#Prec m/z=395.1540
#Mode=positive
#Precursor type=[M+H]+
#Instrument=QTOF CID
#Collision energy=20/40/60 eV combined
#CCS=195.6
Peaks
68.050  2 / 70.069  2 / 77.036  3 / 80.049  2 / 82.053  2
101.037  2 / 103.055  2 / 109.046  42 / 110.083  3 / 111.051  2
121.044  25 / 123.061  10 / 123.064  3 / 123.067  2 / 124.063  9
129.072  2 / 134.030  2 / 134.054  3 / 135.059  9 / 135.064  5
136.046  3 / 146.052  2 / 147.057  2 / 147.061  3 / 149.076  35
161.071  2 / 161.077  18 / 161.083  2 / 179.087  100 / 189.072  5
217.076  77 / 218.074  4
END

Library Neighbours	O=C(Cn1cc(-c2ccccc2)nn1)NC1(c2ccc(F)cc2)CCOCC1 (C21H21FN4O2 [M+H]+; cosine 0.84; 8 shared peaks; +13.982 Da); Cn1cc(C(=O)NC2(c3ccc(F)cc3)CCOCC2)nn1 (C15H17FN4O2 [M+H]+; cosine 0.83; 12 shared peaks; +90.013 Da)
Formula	C18H23FN4O3S
Fragments	179.087 C11H12FO+, 161.077 C11H10F+, 149.076 C10H10F+, 123.061 C8H8F+, 121.044 C8H6F+, 109.046 C7H6F+
Groups	sulfone, tertiary amine, benzene ring, aryl fluoride
Smiles	O=S1(=O)CCN(Cc2cn(C3(c4ccc(F)cc4)CCOCC3)nn2)CC1
